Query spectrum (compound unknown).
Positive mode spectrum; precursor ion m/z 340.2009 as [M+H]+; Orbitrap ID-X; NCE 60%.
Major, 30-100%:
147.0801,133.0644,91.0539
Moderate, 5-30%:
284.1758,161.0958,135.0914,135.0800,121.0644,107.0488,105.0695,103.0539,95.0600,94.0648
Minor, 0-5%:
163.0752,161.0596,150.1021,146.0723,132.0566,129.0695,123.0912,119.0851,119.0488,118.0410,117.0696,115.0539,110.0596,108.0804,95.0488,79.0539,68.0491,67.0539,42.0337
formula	C20H25N3O2
smiles	COc1ccc(C2(C(=O)N3CCC(c4cnn(C)c4)C3)CCC2)cc1
